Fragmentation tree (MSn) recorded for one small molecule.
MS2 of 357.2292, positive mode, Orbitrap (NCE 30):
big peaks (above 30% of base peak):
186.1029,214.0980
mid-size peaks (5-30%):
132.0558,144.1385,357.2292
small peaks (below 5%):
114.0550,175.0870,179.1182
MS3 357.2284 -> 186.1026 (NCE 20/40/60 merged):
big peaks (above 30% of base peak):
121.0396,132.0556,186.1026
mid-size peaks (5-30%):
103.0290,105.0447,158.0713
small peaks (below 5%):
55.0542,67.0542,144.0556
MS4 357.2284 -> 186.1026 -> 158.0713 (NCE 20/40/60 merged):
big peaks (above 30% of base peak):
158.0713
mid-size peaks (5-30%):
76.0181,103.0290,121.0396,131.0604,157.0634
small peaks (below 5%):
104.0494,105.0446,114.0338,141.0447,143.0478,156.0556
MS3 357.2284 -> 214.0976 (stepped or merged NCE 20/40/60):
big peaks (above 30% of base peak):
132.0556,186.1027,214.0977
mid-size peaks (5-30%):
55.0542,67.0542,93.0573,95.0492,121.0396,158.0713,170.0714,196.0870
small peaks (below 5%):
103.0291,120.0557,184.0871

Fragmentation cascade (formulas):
C20H29N4O2+ -(C9H17NO2)-> C11H12N3+ -(C2H4)-> C9H8N3+
C20H29N4O2+ -(C8H17NO)-> C12H12N3O+
Question: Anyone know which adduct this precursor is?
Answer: [M+H]+
Question: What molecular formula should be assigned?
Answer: C20H28N4O2
Question: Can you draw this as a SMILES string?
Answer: CC(C)C1CN(C(=O)C2CCN(c3ccc(C#N)cn3)CC2)CCCO1
